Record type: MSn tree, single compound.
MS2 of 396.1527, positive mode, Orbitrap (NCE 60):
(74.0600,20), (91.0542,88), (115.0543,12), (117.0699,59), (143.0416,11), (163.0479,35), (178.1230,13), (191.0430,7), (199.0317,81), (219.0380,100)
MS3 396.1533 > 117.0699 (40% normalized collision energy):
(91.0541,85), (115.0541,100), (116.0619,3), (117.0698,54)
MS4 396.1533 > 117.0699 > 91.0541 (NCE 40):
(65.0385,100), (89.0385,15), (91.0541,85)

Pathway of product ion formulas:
C19H21F3N3O3+ -(C10H12F3N3O3)-> C9H9+ -(C2H2)-> C7H7+
Question: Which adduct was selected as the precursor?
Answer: [M+H]+
Question: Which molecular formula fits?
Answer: C19H20F3N3O3
Question: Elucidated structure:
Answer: O=C(Nc1cccn(CC(F)(F)F)c1=O)N1CCOC(Cc2ccccc2)C1
